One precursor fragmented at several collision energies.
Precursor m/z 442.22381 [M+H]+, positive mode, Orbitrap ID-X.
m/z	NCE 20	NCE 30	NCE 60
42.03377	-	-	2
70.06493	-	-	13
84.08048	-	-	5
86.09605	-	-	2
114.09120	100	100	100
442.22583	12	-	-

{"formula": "C26H27N5O2", "smiles": "c1cccnc1-c1nn2c(c1-c1ccnc3cc(OCCN4CCOCC4)ccc13)CCC2"}
